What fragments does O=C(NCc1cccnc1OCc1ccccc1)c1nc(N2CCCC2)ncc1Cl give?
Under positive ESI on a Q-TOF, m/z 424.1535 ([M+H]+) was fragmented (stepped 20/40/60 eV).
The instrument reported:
{"mz": [91.054, 108.045, 198.092, 317.116, 424.154],
 "relInt": [100, 3, 70, 5, 9],
 "annotation": ["C7H7+", "C6H6NO+", "C13H12NO+", "", "C22H23ClN5O2+"]}
